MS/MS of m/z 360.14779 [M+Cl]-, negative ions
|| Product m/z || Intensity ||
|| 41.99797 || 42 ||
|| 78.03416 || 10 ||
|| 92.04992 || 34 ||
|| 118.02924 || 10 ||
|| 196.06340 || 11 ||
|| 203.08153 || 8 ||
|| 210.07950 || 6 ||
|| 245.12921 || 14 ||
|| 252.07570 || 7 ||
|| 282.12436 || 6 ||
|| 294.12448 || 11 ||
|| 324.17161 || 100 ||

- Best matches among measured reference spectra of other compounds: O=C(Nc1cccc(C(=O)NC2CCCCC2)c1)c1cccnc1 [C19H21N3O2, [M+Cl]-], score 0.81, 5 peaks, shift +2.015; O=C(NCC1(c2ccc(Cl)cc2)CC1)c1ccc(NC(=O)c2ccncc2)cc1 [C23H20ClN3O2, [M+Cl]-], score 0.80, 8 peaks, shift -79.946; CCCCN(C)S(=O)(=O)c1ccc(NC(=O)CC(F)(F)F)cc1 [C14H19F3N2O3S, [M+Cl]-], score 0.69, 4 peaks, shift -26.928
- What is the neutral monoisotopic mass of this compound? 325.1790
- What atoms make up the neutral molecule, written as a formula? C19H23N3O2
- formula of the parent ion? C19H23ClN3O2-
- Diagnostic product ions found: 41.99797 = cyanate
- Molecular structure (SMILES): CCCN(CCC)C(=O)c1ccc(NC(=O)c2ccncc2)cc1
- Proper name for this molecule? N-{4-[(dipropylamino)carbonyl]phenyl}isonicotinamide
- Instrument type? Orbitrap ID-X
- Which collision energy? NCE 60%
